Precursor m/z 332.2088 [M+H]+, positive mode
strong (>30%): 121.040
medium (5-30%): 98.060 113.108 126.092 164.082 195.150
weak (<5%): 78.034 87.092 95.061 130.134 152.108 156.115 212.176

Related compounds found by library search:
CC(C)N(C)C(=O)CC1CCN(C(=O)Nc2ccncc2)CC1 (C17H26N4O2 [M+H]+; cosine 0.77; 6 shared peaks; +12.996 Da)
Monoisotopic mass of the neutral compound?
331.2008
Which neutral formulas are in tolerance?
C17H25N5O2 (+2.1 ppm), C17H33NOS2 (+3.5 ppm), C12H23F2N9 (-8.8 ppm); 16 CHNOPSFCl formulas within 10 ppm
Predicted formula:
C17H25N5O2
Anyone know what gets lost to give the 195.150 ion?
C6H7N3O
Structural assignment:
O=C(NCCN1CCN(C(=O)C2CCC2)CC1)Nc1cccnc1
Name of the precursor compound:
3-[2-(4-cyclobutanecarbonylpiperazin-1-yl)ethyl]-1-(pyridin-3-yl)urea
MS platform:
Bruker timsTOF Pro 2
Which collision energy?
40 eV
CCS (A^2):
189.1
